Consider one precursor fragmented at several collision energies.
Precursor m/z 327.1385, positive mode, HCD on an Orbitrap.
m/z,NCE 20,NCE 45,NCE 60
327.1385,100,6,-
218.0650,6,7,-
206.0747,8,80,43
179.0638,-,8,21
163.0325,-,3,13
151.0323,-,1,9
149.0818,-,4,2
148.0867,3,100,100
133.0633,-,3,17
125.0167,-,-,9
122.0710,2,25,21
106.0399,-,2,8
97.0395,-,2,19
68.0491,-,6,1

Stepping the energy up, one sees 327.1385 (C16H19N6S+) lose its lead to 148.0867 (C8H10N3+).
Precursor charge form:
[M+H]+
Suggest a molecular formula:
C16H18N6S
Structure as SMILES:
CCc1nc(N2CCN(c3ncccn3)CC2)c2ccsc2n1
